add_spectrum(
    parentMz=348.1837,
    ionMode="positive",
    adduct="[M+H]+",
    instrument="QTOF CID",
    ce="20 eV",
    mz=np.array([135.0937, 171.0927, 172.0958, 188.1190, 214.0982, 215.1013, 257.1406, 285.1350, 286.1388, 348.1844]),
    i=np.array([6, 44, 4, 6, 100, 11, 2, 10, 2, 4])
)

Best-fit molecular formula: C17H22FN5O2
What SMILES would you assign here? n1c(C)ccn1-c1ccccc1CNC(=O)NC(C)C(=O)NCCF
Name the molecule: N-(2-fluoroethyl)-2-[({[2-(3-methyl-1H-pyrazol-1-yl)phenyl]methyl}carbamoyl)amino]propanamide
